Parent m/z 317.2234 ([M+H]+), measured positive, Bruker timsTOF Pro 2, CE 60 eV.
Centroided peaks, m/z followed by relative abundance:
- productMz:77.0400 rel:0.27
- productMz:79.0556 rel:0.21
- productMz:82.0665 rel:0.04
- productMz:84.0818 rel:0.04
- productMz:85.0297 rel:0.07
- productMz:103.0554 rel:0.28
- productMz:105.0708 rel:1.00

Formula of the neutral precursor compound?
C19H28N2O2
Which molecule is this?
2-ethoxy-N-[1-(1-phenylethyl)piperidin-4-yl]cyclopropane-1-carboxamide
Any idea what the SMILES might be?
CC(c1ccccc1)N1CCC(NC(=O)C2CC2OCC)CC1
